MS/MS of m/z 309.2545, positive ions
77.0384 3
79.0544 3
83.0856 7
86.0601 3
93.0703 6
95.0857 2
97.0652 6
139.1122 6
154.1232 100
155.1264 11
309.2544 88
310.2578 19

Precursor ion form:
[M+H]+
Possible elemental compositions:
C11H32N8S (+0.5 ppm), C18H32N2O2 (+2.7 ppm), C11H29FN8O (+7.7 ppm); 6 CHNOPSFCl formulas within 10 ppm
Proposed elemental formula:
C18H32N2O2
Main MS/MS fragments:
154.1232 C9H16NO+; 139.1122 C9H15O+; 97.0652 C6H9O+; 93.0703 C7H9+; 83.0856 C6H11+
Predicted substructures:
amide; secondary amine
Predicted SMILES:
CC1(C)C(NCCNC(=O)CC2CCCC2)C2CCCOC21
Common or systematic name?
2-cyclopentyl-N-[2-({8,8-dimethyl-2-oxabicyclo[4.2.0]octan-7-yl}amino)ethyl]acetamide
Which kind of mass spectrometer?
Bruker timsTOF Pro 2
CE:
stepped 20/40/60 eV
CCS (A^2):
180.6
